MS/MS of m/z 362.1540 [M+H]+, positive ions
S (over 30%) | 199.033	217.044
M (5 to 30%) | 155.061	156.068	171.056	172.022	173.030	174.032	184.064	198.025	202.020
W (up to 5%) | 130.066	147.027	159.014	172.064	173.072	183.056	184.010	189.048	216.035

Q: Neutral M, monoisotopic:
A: 361.1460
Q: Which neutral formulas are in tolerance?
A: C13H26F2NO6P (+0.4 ppm), C18H21ClFN5 (-0.6 ppm), C18H23N3O3S (+2.0 ppm), C18H20FN3O4 (+8.1 ppm), C13H27ClF2N3O2P (-8.4 ppm); 78 CHNOPSFCl formulas within 10 ppm
Q: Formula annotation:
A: C18H23N3O3S
Q: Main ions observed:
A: 217.044 C11H9N2OS+; 202.020 C10H6N2OS+; 199.033 C11H7N2S+
Q: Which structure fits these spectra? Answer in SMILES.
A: Cc1cc(-c2ncccc2NC(=O)N(C)CC2(O)CCOCC2)cs1
Q: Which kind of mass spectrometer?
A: Bruker timsTOF Pro 2
Q: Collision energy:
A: 60 eV
Q: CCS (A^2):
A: 182.4
